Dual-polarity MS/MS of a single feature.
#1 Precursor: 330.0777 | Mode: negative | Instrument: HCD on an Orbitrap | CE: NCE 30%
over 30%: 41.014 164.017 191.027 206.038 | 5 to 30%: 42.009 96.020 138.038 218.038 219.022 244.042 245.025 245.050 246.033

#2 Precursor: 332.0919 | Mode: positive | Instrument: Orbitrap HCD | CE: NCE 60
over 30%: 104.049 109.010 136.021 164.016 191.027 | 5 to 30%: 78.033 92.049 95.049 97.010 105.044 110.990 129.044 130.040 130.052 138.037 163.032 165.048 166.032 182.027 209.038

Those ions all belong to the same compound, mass 331.0850 from 330.0777 as [M-H]-, 331.0846 from 332.0919 as [M+H]+.
Question: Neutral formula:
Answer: C13H13N7O2S
Question: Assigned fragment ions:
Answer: from the [M-H]- precursor, 244.042 C9H6N7S-; 219.022 C10H7N2O2S-; 138.038 C7H8NS-; 41.014 CHN2-
Question: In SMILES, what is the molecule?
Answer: Cc1noc(CNC(=O)c2c(-n3cnnn3)sc3c2CCC3)n1
